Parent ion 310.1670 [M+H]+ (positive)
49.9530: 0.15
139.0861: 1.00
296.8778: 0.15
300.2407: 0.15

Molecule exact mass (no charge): 309.1590
Molecular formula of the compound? C17H19N5O
Which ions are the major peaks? 139.0861 C7H11N2O+
Rings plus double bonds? 11
Structural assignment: Cc1cnn(CC2CN(c3ccnc4ccncc34)CCO2)c1
Identity: 4-{2-[(4-methyl-1H-pyrazol-1-yl)methyl]morpholin-4-yl}-1,6-naphthyridine
MS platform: Bruker timsTOF Pro 2
CE: 40 eV
CCS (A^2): 172.4
